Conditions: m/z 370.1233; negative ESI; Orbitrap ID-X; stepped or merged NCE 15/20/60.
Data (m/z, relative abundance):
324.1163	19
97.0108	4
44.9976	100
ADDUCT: [M+HCOO]-
FORMULA: C18H19N3OS
FRAGMENTS: 324.1163 C18H18N3OS-
GROUPS: amide, benzene ring, thiophene, imidazole
SMILES: O=C(Cc1cccs1)NCCCn1ccnc1-c1ccccc1
